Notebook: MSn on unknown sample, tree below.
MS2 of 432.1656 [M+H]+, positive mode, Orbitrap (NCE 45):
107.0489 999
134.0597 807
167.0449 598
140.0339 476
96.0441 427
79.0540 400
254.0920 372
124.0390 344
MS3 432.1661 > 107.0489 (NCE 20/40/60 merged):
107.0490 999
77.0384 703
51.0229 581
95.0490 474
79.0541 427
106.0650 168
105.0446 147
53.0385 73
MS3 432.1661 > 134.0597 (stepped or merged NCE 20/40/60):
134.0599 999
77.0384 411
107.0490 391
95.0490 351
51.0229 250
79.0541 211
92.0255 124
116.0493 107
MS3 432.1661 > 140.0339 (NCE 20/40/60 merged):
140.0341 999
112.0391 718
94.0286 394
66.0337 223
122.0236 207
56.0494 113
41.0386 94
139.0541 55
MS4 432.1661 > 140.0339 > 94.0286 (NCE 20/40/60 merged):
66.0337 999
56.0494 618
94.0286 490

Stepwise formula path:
C23H22N5O4+ -(C16H15N5O3)-> C7H7O+
C23H22N5O4+ -(C15H14N4O3)-> C8H8NO+
Question: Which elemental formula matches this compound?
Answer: C23H21N5O4
Question: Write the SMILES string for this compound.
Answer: COc1ccccc1C=NNC(=O)c1cccc(C(=O)NN=Cc2ccccc2OC)n1
